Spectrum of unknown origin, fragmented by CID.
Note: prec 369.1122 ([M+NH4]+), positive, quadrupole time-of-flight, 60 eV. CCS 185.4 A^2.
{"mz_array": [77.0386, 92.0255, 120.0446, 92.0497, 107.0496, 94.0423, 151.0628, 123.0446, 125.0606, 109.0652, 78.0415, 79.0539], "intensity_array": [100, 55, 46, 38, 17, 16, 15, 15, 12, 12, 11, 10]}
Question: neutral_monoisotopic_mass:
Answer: 351.0777
Question: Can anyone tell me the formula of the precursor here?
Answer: C16H21N2O6S+
Question: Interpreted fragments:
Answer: 120.0446 C7H6NO+, 92.0255 C6H4O+, 77.0386 C6H5+
Question: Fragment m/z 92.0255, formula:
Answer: C6H4O+
Question: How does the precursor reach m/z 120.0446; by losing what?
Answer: C9H15NO5S
Question: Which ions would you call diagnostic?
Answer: 77.0386 = phenyl
Question: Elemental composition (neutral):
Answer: C16H17NO6S
Question: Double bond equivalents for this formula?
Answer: 9
Question: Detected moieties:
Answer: ester, methoxy, aniline nitrogen, sulfonamide, benzene ring
Question: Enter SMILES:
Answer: c1cc(OC)cc(S(=O)(=O)Nc2cccc(C(=O)OC)c2)c1OC
